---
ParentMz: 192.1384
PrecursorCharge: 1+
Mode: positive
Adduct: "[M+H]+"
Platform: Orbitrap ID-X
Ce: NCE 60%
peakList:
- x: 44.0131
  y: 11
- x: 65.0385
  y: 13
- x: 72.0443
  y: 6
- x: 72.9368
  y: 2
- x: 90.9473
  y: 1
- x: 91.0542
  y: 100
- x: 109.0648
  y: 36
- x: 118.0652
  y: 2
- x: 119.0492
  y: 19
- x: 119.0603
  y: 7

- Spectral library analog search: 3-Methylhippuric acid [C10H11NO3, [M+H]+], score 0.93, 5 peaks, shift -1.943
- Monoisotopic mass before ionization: 191.1310
- Which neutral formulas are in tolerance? C12H17NO (+0.6 ppm)
- Neutral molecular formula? C12H17NO
- Which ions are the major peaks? 119.0492 C8H7O+, 91.0542 C7H7+, 72.0443 C3H6NO+
- How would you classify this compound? Benzenoids > Benzene and substituted derivatives > Toluenes
- Suggested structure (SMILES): CCN(CC)C(=O)c1cccc(C)c1
- Exam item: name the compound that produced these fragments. Diethyltoluamide
